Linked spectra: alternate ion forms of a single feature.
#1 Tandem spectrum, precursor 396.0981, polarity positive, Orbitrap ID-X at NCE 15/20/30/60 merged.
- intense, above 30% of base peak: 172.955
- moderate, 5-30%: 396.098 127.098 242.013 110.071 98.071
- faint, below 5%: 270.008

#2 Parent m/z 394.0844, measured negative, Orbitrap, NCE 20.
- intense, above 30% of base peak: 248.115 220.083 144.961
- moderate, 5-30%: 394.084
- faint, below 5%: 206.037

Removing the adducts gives 395.0908 from 396.0981 as [M+H]+; 395.0917 from 394.0844 as [M-H]-.
Formula	C17H19Cl2N5O2
Fragments	from the [M-H]- precursor, 248.115 C11H14N5O2-; 220.083 C9H10N5O2-; 144.961 C6H3Cl2-
Smiles	Cc1nnc(CNC(=O)C2CCCN2C(=O)c2cc(Cl)ccc2Cl)n1C
